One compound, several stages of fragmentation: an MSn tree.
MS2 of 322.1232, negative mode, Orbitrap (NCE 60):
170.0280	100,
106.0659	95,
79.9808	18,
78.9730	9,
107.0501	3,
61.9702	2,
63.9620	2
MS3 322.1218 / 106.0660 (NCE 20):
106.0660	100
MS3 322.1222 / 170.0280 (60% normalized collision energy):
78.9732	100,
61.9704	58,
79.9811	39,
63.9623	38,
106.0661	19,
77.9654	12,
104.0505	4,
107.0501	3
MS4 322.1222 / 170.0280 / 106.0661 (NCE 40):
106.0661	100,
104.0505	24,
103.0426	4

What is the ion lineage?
C15H20N3O3S-, minus C8H12N2O3S gives C7H8N-
C15H20N3O3S-, minus C8H12N2O gives C7H8NO2S-, minus O2S gives C7H8N-
ADDUCT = [M-H]-
FORMULA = C15H21N3O3S
SMILES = Cc1ccc(S(=O)(=O)NC(=O)NN2CC3CCCC3C2)cc1
NAME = gliclazide
